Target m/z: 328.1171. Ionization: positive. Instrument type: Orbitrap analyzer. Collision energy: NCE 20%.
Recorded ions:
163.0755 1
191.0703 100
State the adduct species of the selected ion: [M+H]+. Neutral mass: 327.1107. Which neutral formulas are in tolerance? C10H18F5NO5 (-2.1 ppm), C18H17NO5 (-2.6 ppm), C8H18ClF4N5O2 (+4.0 ppm), C11H17N7O3S (-4.7 ppm); 26 CHNOPSFCl formulas within 5 ppm. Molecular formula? C18H17NO5. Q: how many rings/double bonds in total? 11. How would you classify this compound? Cinnamic acids and derivatives / Cinnamic acid amides. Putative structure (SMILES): COc1ccc(C=CC(=O)Nc2ccccc2C(=O)O)cc1OC. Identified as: tranilast.
